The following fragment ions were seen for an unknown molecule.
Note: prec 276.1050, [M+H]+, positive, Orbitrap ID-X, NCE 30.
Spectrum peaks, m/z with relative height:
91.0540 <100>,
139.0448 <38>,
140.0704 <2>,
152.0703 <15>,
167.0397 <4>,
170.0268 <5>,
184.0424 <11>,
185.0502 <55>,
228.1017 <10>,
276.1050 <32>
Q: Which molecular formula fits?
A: C15H17NO2S
Q: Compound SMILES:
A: COc1cc(C)nc(OC)c1SCc1ccccc1
